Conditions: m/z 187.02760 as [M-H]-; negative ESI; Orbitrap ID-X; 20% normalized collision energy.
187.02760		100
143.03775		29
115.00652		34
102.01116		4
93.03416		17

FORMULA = C7H9ClN2O2
FRAGMENTS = 143.03775 C6H8ClN2-, 115.00652 C4H4ClN2-
NEUTRAL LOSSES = CO2 (carbon dioxide) to 143.03775
RDBE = 4
SMILES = Cc1nn(C(C)C(=O)O)cc1Cl
